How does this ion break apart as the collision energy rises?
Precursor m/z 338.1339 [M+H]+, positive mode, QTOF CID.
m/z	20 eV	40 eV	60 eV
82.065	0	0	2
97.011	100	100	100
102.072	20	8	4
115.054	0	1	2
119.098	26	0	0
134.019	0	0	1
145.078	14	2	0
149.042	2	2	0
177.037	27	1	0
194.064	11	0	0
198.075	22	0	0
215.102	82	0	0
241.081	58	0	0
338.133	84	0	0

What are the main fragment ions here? 241.081 C11H14FN2OS+; 215.102 C10H16FN2S+; 198.075 C10H13FNS+; 194.064 C10H12NOS+; 145.078 C6H10FN2O+; 119.098 C5H12FN2+; 102.072 C5H9FN+; 97.011 C5H5S+
Which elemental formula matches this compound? C16H20FN3O2S
Top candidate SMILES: O=C(NCc1ccoc1)NCC1CC(F)CN1Cc1cccs1
